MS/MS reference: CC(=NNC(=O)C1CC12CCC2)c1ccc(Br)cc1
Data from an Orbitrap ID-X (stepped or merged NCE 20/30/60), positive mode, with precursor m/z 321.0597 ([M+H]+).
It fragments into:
53.0385	4	C4H5+
76.0306	3	C6H4+
79.0541	10	C6H7+
81.0698	11	C6H9+
94.0412	11	C6H6O+
96.0444	4	C5H6NO+
107.0491	5	C7H7O+
109.0648	5	C7H9O+
124.0757	3	C7H10NO+
126.0913	3	C7H12NO+
154.9493	6	C6H4Br+
168.9650	12
172.9599	28
182.9554	54
195.9757	100	C8H7BrN+
197.9914	15	C8H9BrN+
213.0024	10	C8H10BrN2+
238.9815	22	C9H8BrN2O+
293.0286	15	C13H14BrN2O+
321.0595	44	C15H18BrN2O+
